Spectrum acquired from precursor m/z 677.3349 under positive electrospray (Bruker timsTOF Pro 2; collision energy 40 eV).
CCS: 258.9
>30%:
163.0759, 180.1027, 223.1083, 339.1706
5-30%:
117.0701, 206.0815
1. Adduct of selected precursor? [2M+H]+
2. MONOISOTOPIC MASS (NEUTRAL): 338.1630
3. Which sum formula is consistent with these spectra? C20H22N2O3
4. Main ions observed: 339.1706 C20H23N2O3+, 223.1083 C11H15N2O3+, 180.1027 C10H14NO2+, 163.0759 C10H11O2+, 117.0701 C9H9+
5. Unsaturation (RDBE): 11
6. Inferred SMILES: O=C(NCCc1ccc2c(c1)OCCO2)NC1CCc2ccccc21
7. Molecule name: 1-[2-(2,3-dihydro-1,4-benzodioxin-6-yl)ethyl]-3-(2,3-dihydro-1H-inden-1-yl)urea
